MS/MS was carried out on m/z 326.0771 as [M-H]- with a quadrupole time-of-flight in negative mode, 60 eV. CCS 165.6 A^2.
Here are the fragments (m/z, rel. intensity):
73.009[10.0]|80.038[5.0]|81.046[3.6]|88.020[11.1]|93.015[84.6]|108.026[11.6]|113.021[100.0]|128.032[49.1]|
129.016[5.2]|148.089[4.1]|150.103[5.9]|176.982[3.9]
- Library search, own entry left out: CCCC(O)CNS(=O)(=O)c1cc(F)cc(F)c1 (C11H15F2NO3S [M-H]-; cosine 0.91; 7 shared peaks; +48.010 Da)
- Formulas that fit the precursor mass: C10H14N7O4P (-0.3 ppm), C11H22ClN3O2S2 (+0.5 ppm), C14H15F2N3O2S (-2.8 ppm), C10H11F2N9S (+5.4 ppm), C8H13F3N7O2P (+7.1 ppm); 68 CHNOPSFCl formulas within 10 ppm
- Formula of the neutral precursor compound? C14H15F2N3O2S
- Annotated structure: O=S(=O)(c1cc(F)cc(F)c1)N1CCCC(c2ncc[nH]2)C1
